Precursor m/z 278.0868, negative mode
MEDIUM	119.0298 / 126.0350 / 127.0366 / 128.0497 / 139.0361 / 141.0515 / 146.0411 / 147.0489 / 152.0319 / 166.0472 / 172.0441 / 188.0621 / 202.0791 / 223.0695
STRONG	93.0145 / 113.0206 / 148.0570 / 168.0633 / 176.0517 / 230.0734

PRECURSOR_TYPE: [M-H]-
Monoisotopic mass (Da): 279.0932
Formula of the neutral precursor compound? C12H11F2N5O
Identify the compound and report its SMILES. O=C(Cn1cnnn1)N1CCc2c(F)ccc(F)c2C1
MS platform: Bruker timsTOF Pro 2
Energy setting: stepped 20/40/60 eV
CCS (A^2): 159.9
